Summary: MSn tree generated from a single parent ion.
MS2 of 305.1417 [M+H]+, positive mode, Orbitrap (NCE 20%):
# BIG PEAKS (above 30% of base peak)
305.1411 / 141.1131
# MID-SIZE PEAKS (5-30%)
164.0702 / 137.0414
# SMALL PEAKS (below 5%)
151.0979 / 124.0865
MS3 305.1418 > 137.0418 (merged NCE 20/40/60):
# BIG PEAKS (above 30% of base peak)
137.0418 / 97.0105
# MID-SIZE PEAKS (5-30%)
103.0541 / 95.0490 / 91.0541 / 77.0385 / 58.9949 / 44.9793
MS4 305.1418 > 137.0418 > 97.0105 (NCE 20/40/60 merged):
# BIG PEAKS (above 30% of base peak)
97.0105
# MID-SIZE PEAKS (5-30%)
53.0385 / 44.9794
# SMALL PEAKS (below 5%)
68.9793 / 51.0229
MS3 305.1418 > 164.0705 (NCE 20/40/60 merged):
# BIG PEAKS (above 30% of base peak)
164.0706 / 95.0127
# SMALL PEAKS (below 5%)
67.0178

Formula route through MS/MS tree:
C15H21N4OS+ -(C7H12N4O)-> C8H9S+ -(C3H4)-> C5H5S+
C15H21N4OS+ -(C8H13S)-> C7H8N4O+
Formula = C15H20N4OS
Smiles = CC(CNC(=O)C1CCCc2sccc21)c1nncn1C
